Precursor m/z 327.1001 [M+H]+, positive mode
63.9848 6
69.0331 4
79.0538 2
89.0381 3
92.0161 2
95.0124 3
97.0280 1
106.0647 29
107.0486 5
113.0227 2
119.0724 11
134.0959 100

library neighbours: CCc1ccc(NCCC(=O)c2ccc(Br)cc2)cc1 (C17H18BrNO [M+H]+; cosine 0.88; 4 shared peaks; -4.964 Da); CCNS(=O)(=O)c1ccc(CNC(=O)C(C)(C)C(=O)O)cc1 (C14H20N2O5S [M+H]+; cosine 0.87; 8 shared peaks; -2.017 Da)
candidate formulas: C13H20ClFO6 (-1.3 ppm), C14H18N2O5S (-2.5 ppm), C8H17F3N2O8 (-2.7 ppm), C10H12ClFN10 (+2.8 ppm), C11H20Cl2F4N2 (-3.5 ppm); 38 CHNOPSFCl formulas within 5 ppm
formula: C14H18N2O5S
precursor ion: C14H19N2O5S+
smiles: c1cc(CNC(=O)C2(C(=O)O)CC2)ccc1S(=O)(=O)NCC
instrument: Orbitrap ID-X
collision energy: NCE 60
